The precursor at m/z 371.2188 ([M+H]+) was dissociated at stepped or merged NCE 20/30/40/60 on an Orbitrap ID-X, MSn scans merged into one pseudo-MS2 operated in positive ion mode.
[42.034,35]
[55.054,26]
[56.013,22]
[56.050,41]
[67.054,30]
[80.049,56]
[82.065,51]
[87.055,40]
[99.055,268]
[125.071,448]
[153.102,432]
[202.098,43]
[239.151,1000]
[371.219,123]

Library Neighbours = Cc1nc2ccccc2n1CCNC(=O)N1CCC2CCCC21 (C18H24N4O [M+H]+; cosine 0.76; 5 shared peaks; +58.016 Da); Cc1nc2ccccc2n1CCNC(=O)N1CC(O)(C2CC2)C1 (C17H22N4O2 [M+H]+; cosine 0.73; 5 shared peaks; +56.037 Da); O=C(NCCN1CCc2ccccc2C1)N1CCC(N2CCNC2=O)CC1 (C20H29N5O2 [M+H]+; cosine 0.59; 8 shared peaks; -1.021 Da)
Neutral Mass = 370.2117
Candidate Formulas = C19H26N6O2 (-0.5 ppm), C21H29F3O2 (-1.2 ppm), C18H36ClFO2S (+1.8 ppm), C14H26F4N6O (+3.0 ppm), C27H27F (+5.0 ppm); 26 CHNOPSFCl formulas within 5 ppm
Formula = C19H26N6O2
Fragments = 239.151 C11H19N4O2+; 153.102 C8H13N2O+; 125.071 C6H9N2O+; 99.055 C4H7N2O+; 80.049 C5H6N+
Smiles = Cc1nc2ccccc2n1CCNC(=O)N1CCC(N2CCNC2=O)CC1
